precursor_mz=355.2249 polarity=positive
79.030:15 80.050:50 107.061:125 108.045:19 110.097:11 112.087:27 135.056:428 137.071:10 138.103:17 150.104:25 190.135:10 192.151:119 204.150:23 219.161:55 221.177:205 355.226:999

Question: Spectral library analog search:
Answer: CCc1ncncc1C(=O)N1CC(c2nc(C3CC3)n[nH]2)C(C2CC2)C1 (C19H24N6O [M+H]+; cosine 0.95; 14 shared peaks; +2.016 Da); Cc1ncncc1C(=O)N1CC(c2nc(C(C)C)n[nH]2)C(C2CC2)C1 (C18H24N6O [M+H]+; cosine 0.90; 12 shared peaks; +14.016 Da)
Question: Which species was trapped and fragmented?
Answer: [M+H]+
Question: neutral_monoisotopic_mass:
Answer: 354.2168
Question: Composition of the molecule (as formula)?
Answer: C19H26N6O
Question: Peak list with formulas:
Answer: 221.177 C12H21N4+, 135.056 C7H7N2O+, 107.061 C6H7N2+
Question: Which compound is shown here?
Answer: 5-[(3R,4R)-3-cyclopropyl-4-[3-(propan-2-yl)-1H-1,2,4-triazol-5-yl]pyrrolidine-1-carbonyl]-4-ethylpyrimidine
Question: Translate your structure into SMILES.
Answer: CCc1ncncc1C(=O)N1CC(c2nc(C(C)C)n[nH]2)C(C2CC2)C1
Question: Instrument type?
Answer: Bruker timsTOF Pro 2
Question: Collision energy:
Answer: stepped 20/40/60 eV
Question: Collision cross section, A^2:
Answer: 187.2
